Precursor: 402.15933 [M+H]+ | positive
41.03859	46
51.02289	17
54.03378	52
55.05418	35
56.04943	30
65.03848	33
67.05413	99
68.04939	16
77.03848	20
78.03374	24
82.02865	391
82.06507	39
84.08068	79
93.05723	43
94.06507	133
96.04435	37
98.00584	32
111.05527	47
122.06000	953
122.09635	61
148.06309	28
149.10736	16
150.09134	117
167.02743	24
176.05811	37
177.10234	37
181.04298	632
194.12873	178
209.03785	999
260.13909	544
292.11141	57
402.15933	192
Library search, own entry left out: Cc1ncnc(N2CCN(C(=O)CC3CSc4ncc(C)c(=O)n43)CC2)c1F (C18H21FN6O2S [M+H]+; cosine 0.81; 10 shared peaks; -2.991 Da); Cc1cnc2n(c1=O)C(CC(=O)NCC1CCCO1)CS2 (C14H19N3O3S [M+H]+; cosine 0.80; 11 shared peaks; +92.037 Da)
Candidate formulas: C19H23N5O3S (-0.3 ppm), C27H19N3O (-1.9 ppm), C13H24N9O2PS (+2.3 ppm), C19H26ClF2N3S (+4.1 ppm); 55 CHNOPSFCl formulas within 5 ppm
Formula: C19H23N5O3S
Parent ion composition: C19H24N5O3S+
Annotated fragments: 260.13909 C14H18N3O2+, 209.03785 C9H9N2O2S+, 181.04298 C8H9N2OS+, 122.06000 C7H8NO+, 82.02865 C4H4NO+
Report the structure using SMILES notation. Cc1ccc(OCC2CCN(C(=O)CC3CSc4ncc(C)c(=O)n43)C2)nn1
MS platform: Orbitrap ID-X, MSn scans merged into one pseudo-MS2
Which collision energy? stepped or merged NCE 20/30/40/60
